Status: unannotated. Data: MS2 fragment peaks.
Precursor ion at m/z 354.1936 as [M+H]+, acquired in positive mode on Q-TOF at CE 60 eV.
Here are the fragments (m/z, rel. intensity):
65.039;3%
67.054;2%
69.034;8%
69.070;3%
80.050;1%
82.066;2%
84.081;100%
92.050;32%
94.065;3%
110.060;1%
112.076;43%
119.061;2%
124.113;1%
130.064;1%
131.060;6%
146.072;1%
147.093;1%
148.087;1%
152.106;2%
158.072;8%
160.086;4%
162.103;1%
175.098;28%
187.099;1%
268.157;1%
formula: C19H23N5O2
smiles: O=C(Nc1cnn(Cc2ccccn2)c1)C1CCCN(C(=O)C2CC2)C1
